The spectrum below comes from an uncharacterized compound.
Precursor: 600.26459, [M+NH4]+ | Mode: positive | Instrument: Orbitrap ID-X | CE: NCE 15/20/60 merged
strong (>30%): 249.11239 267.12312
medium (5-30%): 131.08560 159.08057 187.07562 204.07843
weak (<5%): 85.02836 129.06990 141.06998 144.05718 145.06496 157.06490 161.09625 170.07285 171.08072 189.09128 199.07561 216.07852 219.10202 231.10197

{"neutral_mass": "582.2312", "precursor_ion": "C28H42NO13+", "fragments": "267.12312 C14H19O5+, 249.11239 C14H17O4+, 159.08057 C11H11O+", "formula": "C28H38O13", "rdbe": "10", "class": "Lignan glycosides", "groups": "phenol, alcohol, methoxy, glycoside, benzene ring", "smiles": "COc1cc(C2c3cc(OC)c(OC4OC(CO)C(O)C(O)C4O)c(OC)c3CC(CO)C2CO)cc(OC)c1O"}
